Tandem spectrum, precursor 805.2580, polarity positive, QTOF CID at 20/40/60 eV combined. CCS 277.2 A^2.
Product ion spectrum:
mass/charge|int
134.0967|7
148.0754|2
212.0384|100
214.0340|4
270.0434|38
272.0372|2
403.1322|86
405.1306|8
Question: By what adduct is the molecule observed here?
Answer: [2M+H]+
Question: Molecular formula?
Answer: C20H22N2O5S
Question: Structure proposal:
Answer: c1ccc2c(c1)CCCN2C(=O)COC(=O)c1ccc(S(=O)(=O)NCC)cc1
